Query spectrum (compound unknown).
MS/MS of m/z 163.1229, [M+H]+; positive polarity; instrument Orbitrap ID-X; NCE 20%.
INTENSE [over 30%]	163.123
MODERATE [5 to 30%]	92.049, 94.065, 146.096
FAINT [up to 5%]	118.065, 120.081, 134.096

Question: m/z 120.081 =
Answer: C8H10N+
Question: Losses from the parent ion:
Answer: H3N (ammonia) to 146.096
Question: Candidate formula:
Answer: C10H14N2
Question: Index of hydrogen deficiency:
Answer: 5
Question: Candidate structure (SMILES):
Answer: c1cncc(C2CCCCN2)c1
